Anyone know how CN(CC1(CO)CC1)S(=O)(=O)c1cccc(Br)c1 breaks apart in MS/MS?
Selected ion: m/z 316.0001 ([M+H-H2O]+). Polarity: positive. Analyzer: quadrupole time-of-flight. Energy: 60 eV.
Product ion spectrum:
154.9495,100
96.0815,5
81.0580,4
76.0307,18
75.0236,9
74.0151,5
Ion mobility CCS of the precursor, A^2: 156.0
